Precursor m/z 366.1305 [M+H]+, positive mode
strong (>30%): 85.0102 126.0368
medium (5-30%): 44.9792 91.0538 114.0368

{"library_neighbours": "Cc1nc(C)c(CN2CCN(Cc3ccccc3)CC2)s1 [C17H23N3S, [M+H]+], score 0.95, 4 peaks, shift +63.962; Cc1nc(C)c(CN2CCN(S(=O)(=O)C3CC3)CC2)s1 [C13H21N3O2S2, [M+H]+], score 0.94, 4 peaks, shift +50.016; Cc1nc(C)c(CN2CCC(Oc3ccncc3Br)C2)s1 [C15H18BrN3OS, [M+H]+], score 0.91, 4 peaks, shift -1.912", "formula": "C17H23N3O2S2", "fragments": "126.0368 C6H8NS+; 114.0368 C5H8NS+; 91.0538 C7H7+", "diagnostic_ions": "91.0538 = benzyl/tropylium", "smiles": "Cc1nc(C)c(CN(C)C2CN(S(=O)(=O)Cc3ccccc3)C2)s1", "name": "N-[(2,4-dimethyl-1,3-thiazol-5-yl)methyl]-N-methyl-1-phenylmethanesulfonylazetidin-3-amine", "instrument": "Orbitrap ID-X", "collision_energy": "NCE 60%"}
